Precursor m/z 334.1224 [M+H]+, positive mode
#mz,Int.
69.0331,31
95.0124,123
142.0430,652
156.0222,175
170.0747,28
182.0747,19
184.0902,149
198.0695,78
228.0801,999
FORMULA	C16H19N3O3S
PRECURSOR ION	C16H20N3O3S+
GROUPS	amide; benzene ring
SMILES	CCc1nnc(NC(=O)C2(C)COC(c3ccccc3)OC2)s1
INSTRUMENT	Orbitrap ID-X
COLLISION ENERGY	30% (normalized)
